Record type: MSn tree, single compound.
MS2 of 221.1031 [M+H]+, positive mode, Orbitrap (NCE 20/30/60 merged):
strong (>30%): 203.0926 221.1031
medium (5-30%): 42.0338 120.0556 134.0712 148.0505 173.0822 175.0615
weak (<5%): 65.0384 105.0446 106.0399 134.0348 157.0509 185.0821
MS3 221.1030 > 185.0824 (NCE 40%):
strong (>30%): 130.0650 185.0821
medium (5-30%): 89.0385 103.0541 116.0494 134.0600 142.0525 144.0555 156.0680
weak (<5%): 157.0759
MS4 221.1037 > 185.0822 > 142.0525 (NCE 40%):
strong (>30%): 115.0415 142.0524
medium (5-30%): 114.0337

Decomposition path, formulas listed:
C10H13N4O2+ -(H4O2)-> C10H9N4+ -(CH3N2)-> C9H6N2+
{"formula": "C10H12N4O2", "name": "3-(1-ethyl-1H-pyrazol-4-yl)-1-methyl-1H-pyrazole-4-carboxylic acid", "smiles": "c1c(C(=O)O)c(-c2cnn(CC)c2)nn1C"}
